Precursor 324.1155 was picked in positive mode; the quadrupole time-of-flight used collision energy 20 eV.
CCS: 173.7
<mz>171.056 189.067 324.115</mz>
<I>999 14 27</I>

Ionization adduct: [M+H]+
Which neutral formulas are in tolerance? C16H19FNO3P (-1.3 ppm), C10H13N9O4 (-2.6 ppm), C12H16F3N3O4 (-3.3 ppm), C18H14FN3O2 (+3.8 ppm); 56 CHNOPSFCl formulas within 10 ppm
Anyone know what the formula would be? C18H14FN3O2
Can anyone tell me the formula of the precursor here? C18H15FN3O2+
Functional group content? amide, benzene ring, pyrazole, aryl fluoride
Write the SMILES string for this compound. O=C(c1ccn(-c2ccccc2)n1)N1CCOc2ccc(F)cc21
